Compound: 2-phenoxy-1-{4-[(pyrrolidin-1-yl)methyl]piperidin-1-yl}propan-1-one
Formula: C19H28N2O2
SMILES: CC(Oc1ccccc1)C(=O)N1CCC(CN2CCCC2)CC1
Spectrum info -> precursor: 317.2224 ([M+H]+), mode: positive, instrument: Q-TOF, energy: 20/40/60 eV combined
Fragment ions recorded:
strong (> 30 %): 84.0812 [C5H10N+], 98.0973 [C6H12N+], 121.0658 [C8H9O+], 317.2229 [C19H29N2O2+]. medium (5–30 %): 77.0390 [C6H5+], 93.0706 [C7H9+], 96.0816 [C6H10N+], 124.1129 [C8H14N+], 246.1491 [C15H20NO2+]. weak (≤ 5 %): 91.0548 [C7H7+], 103.0548 [C8H7+], 126.1286 [C8H16N+], 218.1543 [C14H20NO+].
